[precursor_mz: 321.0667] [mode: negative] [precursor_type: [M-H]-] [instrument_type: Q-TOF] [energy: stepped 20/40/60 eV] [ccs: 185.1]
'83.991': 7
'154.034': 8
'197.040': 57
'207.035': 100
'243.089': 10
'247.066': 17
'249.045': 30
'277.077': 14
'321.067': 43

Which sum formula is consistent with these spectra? C13H14N4O4S. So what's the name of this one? 2-{3-[2-(oxolan-2-yl)-1,3-thiazole-4-amido]-1H-pyrazol-1-yl}acetic acid. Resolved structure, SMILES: O=C(O)Cn1ccc(NC(=O)c2csc(C3CCCO3)n2)n1.
